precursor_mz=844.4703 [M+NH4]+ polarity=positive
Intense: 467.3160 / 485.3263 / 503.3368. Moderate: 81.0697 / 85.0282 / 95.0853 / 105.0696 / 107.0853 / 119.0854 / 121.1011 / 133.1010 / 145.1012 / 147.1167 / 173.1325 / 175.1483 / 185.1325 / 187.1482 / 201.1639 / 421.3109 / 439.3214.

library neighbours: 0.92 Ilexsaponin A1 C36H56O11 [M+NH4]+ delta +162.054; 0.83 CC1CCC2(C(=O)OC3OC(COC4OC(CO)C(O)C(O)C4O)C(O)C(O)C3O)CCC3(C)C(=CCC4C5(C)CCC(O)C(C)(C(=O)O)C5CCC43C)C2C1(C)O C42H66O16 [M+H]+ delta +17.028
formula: C42H66O16
precursor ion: C42H70NO16+
fragments: 503.3368 C30H47O6+, 485.3263 C30H45O5+, 467.3160 C30H43O4+
smiles: CC1(C)CCC2(C(=O)OC3OC(COC4OC(CO)C(O)C(O)C4O)C(O)C(O)C3O)CCC3(C)C(=CCC4C5(C)CCC(O)C(C)(C(=O)O)C5CCC43C)C2C1O
instrument: Orbitrap ID-X, MSn scans merged into one pseudo-MS2
collision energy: merged NCE 15/20/40/60
